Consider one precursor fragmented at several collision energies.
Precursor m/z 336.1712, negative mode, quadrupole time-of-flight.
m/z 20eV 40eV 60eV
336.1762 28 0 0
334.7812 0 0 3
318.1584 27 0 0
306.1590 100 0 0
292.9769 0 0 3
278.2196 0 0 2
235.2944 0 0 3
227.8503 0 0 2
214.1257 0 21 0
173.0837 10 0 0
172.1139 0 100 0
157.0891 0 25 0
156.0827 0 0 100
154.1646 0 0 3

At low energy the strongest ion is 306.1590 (C19H20N3O-), but at high energy 156.0827 (C11H10N-) outgrows it.
{"adduct": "[M-H]-", "formula": "C20H23N3O2", "smiles": "CC(C)(C)c1ccc2[nH]c(C(=O)NC(CO)c3cccnc3)cc2c1", "name": "5-tert-butyl-N-[2-hydroxy-1-(pyridin-3-yl)ethyl]-1H-indole-2-carboxamide"}
